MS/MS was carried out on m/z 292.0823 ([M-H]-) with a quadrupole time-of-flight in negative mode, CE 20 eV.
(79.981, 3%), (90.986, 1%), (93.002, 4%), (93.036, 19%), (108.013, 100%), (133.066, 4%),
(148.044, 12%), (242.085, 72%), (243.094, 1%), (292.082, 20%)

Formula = C12H17F2NO3S
Smiles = FC(F)Oc1ccccc1C(CC)NS(=O)(=O)CC
